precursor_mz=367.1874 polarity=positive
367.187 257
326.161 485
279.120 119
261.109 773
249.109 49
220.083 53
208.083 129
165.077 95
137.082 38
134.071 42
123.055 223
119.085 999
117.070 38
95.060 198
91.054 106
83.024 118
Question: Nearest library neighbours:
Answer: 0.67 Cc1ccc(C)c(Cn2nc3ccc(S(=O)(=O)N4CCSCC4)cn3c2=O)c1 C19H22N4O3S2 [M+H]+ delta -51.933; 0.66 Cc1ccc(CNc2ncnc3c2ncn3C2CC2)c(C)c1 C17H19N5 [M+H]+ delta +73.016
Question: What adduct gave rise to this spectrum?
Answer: [M]+
Question: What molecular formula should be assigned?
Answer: C19H23N6O2+
Question: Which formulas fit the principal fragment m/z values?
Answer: 326.161 C17H20N5O2+; 261.109 C11H13N6O2+; 123.055 C6H7N2O+; 119.085 C9H11+; 95.060 C5H7N2+
Question: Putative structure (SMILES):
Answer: CC1=NNC2=[N+](C1C)C1C(=O)N(Cc3cc(C)ccc3C)C(=O)N(C)C1=N2
Question: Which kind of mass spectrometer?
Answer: Orbitrap ID-X
Question: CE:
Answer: merged NCE 20/30/60
